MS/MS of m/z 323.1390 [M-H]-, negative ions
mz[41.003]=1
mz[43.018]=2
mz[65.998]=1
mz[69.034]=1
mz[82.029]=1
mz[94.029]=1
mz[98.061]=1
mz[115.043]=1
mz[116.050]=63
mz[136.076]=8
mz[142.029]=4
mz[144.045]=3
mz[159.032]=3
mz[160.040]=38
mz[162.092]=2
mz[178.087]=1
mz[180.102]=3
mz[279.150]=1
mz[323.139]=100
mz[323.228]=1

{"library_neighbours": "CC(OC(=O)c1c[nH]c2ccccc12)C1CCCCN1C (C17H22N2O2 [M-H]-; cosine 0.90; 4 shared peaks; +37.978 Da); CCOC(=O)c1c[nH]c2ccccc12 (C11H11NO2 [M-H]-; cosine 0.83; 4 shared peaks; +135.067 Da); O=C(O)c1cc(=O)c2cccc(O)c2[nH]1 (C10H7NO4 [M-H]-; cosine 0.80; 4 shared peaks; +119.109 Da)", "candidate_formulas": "C19H23ClF2 (+2.0 ppm), C19H20N2O3 (-3.4 ppm), C10H22FN6O3P (-3.8 ppm), C17H19F3N2O (+4.1 ppm); 22 CHNOPSFCl formulas within 5 ppm", "formula": "C19H20N2O3", "smiles": "O=C(OC1CC2CC3CC(C1)N2CC3=O)c1c[nH]c2ccccc12", "name": "dolasetron", "instrument": "Orbitrap ID-X", "collision_energy": "stepped or merged NCE 20/45/60"}
